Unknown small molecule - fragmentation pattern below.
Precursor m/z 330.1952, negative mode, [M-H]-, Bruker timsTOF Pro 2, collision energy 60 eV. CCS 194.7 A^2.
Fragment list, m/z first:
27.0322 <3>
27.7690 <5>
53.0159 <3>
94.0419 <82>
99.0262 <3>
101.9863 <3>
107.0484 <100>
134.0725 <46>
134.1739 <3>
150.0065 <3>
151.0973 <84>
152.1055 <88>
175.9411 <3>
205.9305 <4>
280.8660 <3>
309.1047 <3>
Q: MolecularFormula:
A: C17H25N5O2
Q: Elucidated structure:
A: CNC(=O)c1nc(C2CCN(C(=O)C3CC3C3CCC3)CC2)n[nH]1
